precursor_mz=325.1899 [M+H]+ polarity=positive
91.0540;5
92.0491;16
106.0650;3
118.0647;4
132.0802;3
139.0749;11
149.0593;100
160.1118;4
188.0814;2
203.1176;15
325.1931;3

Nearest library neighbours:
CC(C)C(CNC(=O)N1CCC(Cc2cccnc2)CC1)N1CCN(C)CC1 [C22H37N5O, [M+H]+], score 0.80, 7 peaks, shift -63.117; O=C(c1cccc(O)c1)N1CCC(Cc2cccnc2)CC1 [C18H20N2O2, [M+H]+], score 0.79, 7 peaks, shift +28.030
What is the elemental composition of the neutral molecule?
C20H24N2O2
Connectivity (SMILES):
COc1cc(C(=O)N2CCC(Cc3cccnc3)CC2)ccc1C
Instrument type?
Orbitrap ID-X
Collision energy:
NCE 45
